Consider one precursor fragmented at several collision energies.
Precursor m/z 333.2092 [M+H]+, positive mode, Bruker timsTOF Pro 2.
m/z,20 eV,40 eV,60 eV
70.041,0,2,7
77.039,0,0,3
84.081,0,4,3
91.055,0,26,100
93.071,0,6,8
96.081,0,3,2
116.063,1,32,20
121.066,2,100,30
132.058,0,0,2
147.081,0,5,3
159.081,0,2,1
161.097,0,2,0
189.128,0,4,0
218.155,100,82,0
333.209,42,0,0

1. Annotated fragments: 218.155 C14H20NO+, 121.066 C8H9O+, 116.063 C4H7FN3+
2. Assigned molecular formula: C18H25FN4O
3. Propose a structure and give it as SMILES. C1CC(C)CN(Cc2ncnn2CCF)C1c1ccccc1OC
